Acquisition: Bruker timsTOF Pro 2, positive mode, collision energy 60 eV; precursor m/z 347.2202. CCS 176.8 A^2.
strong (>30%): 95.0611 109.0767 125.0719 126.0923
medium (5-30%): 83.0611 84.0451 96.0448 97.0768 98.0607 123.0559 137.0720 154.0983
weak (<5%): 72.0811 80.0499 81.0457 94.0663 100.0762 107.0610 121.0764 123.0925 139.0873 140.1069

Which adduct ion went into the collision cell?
[M+H]+
What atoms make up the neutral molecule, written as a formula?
C17H26N6O2
rdbe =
8
Report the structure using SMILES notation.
CCN1CCOC(CNC(=O)Cc2cc(C)[nH]n2)C1c1cncn1C
Exam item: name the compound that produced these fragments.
N-{[(2S,3S)-4-ethyl-3-(1-methyl-1H-imidazol-5-yl)morpholin-2-yl]methyl}-2-(5-methyl-1H-pyrazol-3-yl)acetamide
